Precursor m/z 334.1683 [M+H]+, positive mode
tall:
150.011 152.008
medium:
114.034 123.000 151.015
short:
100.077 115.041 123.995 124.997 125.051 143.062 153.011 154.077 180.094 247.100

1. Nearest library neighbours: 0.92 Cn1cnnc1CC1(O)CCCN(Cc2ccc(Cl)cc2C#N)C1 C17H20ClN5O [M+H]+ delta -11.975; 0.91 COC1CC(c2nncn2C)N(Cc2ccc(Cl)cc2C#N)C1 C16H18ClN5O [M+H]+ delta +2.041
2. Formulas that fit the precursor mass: C11H23F4N5S (0.0 ppm), C18H24ClN3O (+0.7 ppm), C11H23N7O3S (+8.1 ppm), C14H28N3O2PS (-8.9 ppm), C21H20FN3 (-9.3 ppm); 36 CHNOPSFCl formulas within 10 ppm
3. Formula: C18H24ClN3O
4. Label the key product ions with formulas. 150.011 C8H5ClN+, 123.000 C7H4Cl+, 114.034 C8H4N+, 100.077 C5H10NO+
5. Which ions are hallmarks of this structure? 100.077 = methylene-morpholinium
6. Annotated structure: N#Cc1cc(Cl)ccc1CN1CCC(CN2CCOCC2)CC1
7. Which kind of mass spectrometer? Bruker timsTOF Pro 2
8. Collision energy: 60 eV
9. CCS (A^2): 177.6
